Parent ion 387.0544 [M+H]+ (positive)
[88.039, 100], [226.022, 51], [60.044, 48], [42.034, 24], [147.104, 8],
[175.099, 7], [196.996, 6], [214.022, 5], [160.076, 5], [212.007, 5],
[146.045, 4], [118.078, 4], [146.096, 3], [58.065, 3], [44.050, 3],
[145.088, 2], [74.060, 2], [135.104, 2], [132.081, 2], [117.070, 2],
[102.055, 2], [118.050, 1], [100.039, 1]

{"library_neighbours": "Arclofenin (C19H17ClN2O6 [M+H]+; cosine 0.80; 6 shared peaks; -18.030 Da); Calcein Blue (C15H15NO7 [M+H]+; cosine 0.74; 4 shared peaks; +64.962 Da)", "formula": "C15H19BrN2O5", "fragments": "226.022 C10H13BrN+; 147.104 C10H13N+; 88.039 C3H6NO2+; 60.044 C2H6NO+; 42.034 C2H4N+", "class": "Organic acids and derivatives > Carboxylic acids and derivatives > Amino acids, peptides, and analogues", "smiles": "Cc1cc(C)c(NC(=O)CN(CC(=O)O)CC(=O)O)c(C)c1Br", "name": "Mebrofenin", "instrument": "Orbitrap ID-X", "collision_energy": "NCE 60%"}
